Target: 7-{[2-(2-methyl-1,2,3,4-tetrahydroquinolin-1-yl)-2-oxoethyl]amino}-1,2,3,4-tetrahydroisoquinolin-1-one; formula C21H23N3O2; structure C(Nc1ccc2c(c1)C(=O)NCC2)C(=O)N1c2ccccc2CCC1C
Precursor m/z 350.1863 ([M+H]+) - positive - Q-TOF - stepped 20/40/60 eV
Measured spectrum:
mz <- c(104.049, 106.065, 117.058, 118.065, 130.065, 132.081, 146.060, 147.093, 148.113, 157.077, 175.087, 350.186)
intensity <- c(3, 23, 4, 4, 4, 9, 5, 2, 50, 4, 100, 7)
ann <- c("C7H6N+", "C7H8N+", "C8H7N+", "C8H8N+", "C9H8N+", "C9H10N+", "C9H8NO+", "C9H11N2+", "C10H14N+", "C10H9N2+", "C10H11N2O+", "C21H24N3O2+")
